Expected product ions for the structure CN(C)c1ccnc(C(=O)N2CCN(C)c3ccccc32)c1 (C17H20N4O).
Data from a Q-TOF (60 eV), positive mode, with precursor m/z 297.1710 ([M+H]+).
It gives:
abundant (above 30% of base peak): 79.0418 92.0497 94.0651 106.0527 121.0762 133.0762 147.0916 148.0994. less abundant (5-30%): 77.0386 80.0374 80.0494 81.0573 93.0574 95.0605 104.0499 105.0448 119.0604 131.0608 132.0678 146.0839.
